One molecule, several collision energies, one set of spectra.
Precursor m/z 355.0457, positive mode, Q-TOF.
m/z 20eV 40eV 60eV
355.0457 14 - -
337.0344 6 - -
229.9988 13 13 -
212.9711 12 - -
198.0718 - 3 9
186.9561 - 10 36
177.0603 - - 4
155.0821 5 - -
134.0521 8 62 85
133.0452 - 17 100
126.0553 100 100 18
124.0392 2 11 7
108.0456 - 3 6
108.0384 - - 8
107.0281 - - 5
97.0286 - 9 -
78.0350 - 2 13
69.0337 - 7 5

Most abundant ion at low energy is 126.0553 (C6H8NO2+); at high energy it is 133.0452 (C9H6F+).
Adduct:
[M+H]+
Major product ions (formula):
229.9988 C9H10BrFN+, 212.9711 C9H7BrF+, 186.9561 C7H5BrF+, 134.0521 C9H7F+, 133.0452 C9H6F+, 126.0553 C6H8NO2+, 124.0392 C6H6NO2+
Give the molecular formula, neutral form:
C15H16BrFN2O2
Putative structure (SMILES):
CNC(=O)C1(C(=O)NC2CC2c2ccc(Br)c(F)c2)CC1
